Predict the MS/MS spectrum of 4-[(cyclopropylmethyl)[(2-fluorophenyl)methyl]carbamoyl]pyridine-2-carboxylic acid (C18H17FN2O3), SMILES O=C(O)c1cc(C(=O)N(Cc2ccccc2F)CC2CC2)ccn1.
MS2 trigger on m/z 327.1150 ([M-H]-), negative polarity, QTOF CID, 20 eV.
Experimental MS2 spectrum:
strong (>30%): 283.125 [C17H16FN2O-] 186.073 [C12H9FN-] 327.115 [C18H16FN2O3-]
medium (5-30%): 204.084 [C12H11FNO-]
